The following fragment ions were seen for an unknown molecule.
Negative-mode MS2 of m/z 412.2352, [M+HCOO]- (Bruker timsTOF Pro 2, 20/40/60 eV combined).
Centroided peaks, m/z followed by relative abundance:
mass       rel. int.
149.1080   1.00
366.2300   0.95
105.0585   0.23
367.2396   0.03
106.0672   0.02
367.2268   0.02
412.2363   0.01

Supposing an [M+HCOO]- ion, M works out to 412.2352 - 44.9982 = 367.2370 Da.
Of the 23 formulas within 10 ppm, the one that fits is C21H29N5O (-0.6 ppm, RDBE 10).
Assign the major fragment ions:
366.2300 C21H28N5O-, loss of formic acid from the adduct (CH2O2)
149.1080 C9H13N2-, loss of C13H17N3O3
105.0585 C7H7N-, loss of C15H23N4O3
Product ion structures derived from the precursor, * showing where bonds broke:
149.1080 *Nc1cccc(CN(C)C)c1
105.0585 *Cc1cccc(N*)c1
Compound: CN(C)Cc1cccc(NC(=O)NC2CCN(Cc3ccccn3)CC2)c1; Formula: C21H29N5O
